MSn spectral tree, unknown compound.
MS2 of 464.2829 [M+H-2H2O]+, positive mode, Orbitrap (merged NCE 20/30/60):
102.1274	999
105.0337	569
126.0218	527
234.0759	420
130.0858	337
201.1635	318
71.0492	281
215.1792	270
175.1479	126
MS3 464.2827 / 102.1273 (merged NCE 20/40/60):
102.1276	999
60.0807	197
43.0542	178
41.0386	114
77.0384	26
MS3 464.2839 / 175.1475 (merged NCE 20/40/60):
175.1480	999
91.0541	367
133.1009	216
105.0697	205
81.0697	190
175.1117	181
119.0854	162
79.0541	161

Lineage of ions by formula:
C26H42NO4S+, minus C20H26O4S gives C6H16N+
C26H42NO4S+, minus C13H23NO4S gives C13H19+
{"formula": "C26H45NO6S", "class": "Steroids and steroid derivatives / Bile acids, alcohols and derivatives", "np_class": "Terpenoids; Steroids; Cholane steroids", "smiles": "C1CC(C(C)CCC(=O)NCCS(=O)(=O)O)C2(C)CCC3C(C(O)CC4CC(O)CCC43C)C12", "main_family": "Hominidae"}
